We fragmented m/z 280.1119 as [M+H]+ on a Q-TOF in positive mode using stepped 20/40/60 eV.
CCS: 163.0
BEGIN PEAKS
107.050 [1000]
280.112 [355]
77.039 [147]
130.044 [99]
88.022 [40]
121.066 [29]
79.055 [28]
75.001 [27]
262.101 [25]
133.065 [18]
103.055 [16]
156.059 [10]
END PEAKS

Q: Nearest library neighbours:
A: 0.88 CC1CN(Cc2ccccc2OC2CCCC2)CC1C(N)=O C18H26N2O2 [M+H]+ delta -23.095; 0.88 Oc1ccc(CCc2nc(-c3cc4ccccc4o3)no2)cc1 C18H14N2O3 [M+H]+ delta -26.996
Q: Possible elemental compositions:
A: C13H17N3O2S (+1.7 ppm), C12H19ClFNO3 (+3.1 ppm), C15H18ClNO2 (+7.2 ppm), C9H17N3O7 (-7.3 ppm); 24 CHNOPSFCl formulas within 10 ppm
Q: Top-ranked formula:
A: C13H17N3O2S
Q: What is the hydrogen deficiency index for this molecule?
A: 7
Q: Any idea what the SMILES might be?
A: CCc1nsc(NC(CO)Cc2ccc(O)cc2)n1
